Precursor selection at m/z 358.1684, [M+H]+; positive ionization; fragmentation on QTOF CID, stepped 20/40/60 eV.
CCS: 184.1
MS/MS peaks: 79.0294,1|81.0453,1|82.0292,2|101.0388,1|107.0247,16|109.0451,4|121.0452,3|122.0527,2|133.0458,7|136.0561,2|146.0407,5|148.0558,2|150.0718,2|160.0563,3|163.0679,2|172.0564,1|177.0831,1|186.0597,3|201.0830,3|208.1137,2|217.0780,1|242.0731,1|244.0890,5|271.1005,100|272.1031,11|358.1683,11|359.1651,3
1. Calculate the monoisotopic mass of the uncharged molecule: 357.1601
2. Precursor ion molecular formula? C18H21FN5O2+
3. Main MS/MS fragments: 271.1005 C14H12FN4O+; 160.0563 C10H7FN+; 146.0407 C9H5FN+; 133.0458 C9H6F+; 109.0451 C7H6F+
4. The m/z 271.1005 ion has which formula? C14H12FN4O+
5. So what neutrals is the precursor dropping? C4H9NO (morpholine) to 271.1005
6. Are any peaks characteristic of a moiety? 109.0451 = fluorobenzyl
7. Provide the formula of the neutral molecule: C18H20FN5O2
8. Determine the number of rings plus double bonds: 11
9. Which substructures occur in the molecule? tertiary amine; aniline nitrogen; benzene ring; morpholine; pyrimidine; aryl fluoride
10. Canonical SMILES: Cc1noc2ncnc(NCC(c3cccc(F)c3)N3CCOCC3)c12
11. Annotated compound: N-[2-(3-fluorophenyl)-2-(morpholin-4-yl)ethyl]-3-methyl-[1,2]oxazolo[5,4-d]pyrimidin-4-amine
